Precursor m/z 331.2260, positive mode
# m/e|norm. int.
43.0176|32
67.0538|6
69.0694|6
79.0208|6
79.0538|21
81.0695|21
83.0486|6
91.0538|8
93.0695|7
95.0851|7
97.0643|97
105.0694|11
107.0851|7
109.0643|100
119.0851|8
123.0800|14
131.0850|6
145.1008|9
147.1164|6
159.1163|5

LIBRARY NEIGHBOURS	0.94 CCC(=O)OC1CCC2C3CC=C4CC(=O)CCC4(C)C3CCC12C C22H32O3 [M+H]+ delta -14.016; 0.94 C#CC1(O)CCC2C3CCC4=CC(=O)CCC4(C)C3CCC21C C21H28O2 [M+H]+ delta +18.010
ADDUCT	[M+H]+
CANDIDATE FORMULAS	C11H28F2N6O3 (-1.1 ppm), C14H27FN6O2 (+2.3 ppm), C21H30O3 (-2.3 ppm), C14H30N6OS (-4.4 ppm), C9H28ClFN10 (+4.9 ppm); 9 CHNOPSFCl formulas within 5 ppm
FORMULA	C21H30O3
NP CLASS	Terpenoids > Steroids
GROUPS	ketone, alcohol, steroid-type tetracycle
NAME	hydroxyprogesterone
SMILES	CC(=O)C1(O)CCC2C3CCC4=CC(=O)CCC4(C)C3CCC21C
INSTRUMENT	Orbitrap ID-X
COLLISION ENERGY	60% (normalized)
